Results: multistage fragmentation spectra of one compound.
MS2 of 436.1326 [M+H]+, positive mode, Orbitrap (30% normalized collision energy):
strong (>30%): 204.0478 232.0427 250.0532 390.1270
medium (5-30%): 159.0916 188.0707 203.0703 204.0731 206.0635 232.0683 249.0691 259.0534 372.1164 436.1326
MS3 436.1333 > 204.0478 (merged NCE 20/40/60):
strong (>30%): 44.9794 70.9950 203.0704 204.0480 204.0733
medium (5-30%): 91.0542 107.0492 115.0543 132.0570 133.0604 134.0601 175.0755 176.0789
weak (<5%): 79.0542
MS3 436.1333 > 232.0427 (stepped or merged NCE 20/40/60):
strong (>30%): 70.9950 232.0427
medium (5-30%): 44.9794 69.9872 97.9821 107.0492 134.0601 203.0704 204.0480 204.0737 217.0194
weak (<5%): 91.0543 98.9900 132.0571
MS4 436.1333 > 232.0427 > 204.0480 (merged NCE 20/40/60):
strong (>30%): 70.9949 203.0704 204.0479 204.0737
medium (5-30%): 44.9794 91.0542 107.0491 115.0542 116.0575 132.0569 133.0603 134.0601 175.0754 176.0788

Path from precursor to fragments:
C23H22N3O4S+ -(C12H12N2O3)-> C11H10NOS+
C23H22N3O4S+ -(C11H12N2O2)-> C12H10NO2S+ -(CO)-> C11H10NOS+
1. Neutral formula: C23H21N3O4S
2. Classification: Organic acids and derivatives / Carboxylic acids and derivatives
3. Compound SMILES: C(C(=O)NC(Cc1c[nH]c2ccccc12)C(=O)O)c1csc(-c2ccccc2OC)n1
